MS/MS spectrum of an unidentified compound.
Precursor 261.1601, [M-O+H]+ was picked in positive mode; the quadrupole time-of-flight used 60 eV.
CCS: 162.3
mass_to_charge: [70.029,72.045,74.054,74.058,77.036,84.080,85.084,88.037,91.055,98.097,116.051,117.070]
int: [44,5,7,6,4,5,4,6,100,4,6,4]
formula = C15H20N2O3
smiles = COc1cccc(C)c1C(=O)NCC(=O)N1CCCC1
